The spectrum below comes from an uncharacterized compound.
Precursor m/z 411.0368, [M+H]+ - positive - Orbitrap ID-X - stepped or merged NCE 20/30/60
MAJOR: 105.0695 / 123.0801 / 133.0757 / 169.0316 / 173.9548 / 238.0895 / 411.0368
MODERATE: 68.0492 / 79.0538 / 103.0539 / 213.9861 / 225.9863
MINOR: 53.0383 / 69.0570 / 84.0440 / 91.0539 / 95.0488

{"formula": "C17H19BrN2O3S", "smiles": "Cc1ccc(S(=O)(=O)N2CCC(Oc3ncccc3Br)C2)cc1C"}
